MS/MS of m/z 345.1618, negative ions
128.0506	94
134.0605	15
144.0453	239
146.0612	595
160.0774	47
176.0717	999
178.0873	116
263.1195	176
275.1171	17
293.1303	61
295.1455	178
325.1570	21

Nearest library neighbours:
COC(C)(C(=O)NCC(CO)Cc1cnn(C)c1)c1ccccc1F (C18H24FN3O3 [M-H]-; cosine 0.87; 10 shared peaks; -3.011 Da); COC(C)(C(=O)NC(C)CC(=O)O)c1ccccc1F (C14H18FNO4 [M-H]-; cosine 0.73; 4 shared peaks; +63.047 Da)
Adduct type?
[M-H]-
Give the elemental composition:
C19H23FN2O3
What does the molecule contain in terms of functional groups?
amide, alcohol, methoxy, benzene ring, pyridine, aryl fluoride
Best-matching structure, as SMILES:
COC(C)(C(=O)NCC(CO)Cc1cccnc1)c1ccccc1F
MS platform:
Bruker timsTOF Pro 2
Collision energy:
20 eV
Collision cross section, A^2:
192.9
